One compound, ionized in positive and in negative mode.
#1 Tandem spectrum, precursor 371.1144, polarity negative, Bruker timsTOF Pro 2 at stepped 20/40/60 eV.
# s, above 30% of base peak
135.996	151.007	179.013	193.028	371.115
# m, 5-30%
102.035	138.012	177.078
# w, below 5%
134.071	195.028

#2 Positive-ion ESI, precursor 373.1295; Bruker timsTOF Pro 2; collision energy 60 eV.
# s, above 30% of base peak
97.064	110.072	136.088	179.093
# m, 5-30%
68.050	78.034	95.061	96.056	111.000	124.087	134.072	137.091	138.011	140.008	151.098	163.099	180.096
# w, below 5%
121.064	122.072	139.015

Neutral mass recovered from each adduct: 372.1217 from 371.1144 as [M-H]-; 372.1222 from 373.1295 as [M+H]+.
1. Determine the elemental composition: C16H17ClN8O
2. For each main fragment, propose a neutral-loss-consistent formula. from the [M+H]+ precursor, 179.093 C8H11N4O+, 136.088 C7H10N3+, 134.072 C7H8N3+, 110.072 C5H8N3+, 97.064 C6H9O+
3. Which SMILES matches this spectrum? Cc1nc2n(n1)CC(NC(=O)Cn1nnc(-c3ccc(Cl)cc3)n1)CC2
